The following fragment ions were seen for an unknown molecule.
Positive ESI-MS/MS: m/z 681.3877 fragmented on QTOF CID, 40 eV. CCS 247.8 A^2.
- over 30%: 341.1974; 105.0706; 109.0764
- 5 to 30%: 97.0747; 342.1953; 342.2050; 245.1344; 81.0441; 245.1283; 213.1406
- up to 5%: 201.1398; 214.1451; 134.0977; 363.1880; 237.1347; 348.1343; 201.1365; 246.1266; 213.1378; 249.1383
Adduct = [2M+H]+
Formula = C19H24N4O2
Smiles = CCn1cc(CNC(=O)C2CC(=O)N(Cc3ccc(C)cc3)C2)cn1
